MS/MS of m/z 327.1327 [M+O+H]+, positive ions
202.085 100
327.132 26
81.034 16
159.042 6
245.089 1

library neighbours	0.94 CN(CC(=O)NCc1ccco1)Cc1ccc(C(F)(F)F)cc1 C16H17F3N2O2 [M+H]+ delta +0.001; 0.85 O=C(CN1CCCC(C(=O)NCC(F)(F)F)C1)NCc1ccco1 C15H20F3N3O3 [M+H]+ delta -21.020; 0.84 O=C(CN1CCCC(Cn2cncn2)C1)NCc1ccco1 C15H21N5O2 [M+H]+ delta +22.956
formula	C18H18N2O3
rdbe	11
smiles	O=C(c1cccc2c1OCO2)N1CCC(Cc2ccncc2)C1
instrument	Bruker timsTOF Pro 2
collision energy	20 eV
ccs	175.5
